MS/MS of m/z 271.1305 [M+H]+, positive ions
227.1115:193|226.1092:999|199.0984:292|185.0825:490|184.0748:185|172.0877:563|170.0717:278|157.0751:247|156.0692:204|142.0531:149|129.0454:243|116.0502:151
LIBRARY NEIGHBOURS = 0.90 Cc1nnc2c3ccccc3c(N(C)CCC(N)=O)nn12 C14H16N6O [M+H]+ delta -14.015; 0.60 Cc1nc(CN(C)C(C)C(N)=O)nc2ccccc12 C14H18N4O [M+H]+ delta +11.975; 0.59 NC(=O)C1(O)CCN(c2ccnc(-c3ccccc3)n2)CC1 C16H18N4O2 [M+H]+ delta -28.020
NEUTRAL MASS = 270.1229
FORMULA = C13H14N6O
GROUPS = amide; benzene ring
SMILES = Cc1nnc2c3ccccc3c(N(C)CC(N)=O)nn12
INSTRUMENT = Bruker timsTOF Pro 2
COLLISION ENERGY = 40 eV
CCS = 158.3
